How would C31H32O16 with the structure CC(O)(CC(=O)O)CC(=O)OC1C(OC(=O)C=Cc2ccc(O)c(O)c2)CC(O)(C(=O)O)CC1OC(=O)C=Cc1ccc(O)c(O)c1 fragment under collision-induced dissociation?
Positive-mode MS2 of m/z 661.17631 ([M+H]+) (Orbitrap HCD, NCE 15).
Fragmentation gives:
- 163.03915|100 = C9H7O3+
- 181.05063|2 = C9H9O4+
- 301.09335|11 = C13H17O8+
- 337.09326|3 = C16H17O8+
- 355.10422|8 = C16H19O9+
- 463.12778|4
- 481.13464|4 = C22H25O12+
- 499.12671|2
